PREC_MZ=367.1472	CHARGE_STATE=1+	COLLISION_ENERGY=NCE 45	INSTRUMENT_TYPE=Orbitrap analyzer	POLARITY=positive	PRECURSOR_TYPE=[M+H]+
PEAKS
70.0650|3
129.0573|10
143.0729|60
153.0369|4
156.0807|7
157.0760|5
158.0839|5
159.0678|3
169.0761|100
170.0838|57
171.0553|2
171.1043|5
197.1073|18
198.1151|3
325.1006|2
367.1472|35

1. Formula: C21H22N2O2S
2. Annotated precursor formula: C21H23N2O2S+
3. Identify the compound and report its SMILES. Cc1ccc(S(=O)(=O)c2cnc3ccccc3c2N2CCCC2)cc1C
